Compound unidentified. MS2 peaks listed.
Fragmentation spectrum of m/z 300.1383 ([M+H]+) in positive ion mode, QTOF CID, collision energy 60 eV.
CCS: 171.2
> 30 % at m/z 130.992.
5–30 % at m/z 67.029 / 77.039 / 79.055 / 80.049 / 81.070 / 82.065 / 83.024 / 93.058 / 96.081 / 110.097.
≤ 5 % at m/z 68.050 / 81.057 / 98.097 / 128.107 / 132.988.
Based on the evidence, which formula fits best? C13H21N3O3S. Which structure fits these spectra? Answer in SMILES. C1CC2(CCN(S(=O)(=O)c3cnn(C(C)C)c3)C2)CO1.
